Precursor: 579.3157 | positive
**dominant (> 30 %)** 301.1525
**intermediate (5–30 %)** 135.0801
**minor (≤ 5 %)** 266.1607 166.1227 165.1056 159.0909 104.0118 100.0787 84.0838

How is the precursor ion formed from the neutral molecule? [2M+Na]+. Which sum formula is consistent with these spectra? C15H22N2O3. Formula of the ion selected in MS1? C30H44N4NaO6+. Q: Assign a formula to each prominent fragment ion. 301.1525 C15H22N2NaO3+, 166.1227 C10H16NO+, 135.0801 C9H11O+. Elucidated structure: COCc1nocc1C(=O)N1CCCC1C1CCCC1. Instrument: Bruker timsTOF Pro 2. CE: 60 eV. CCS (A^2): 232.5.
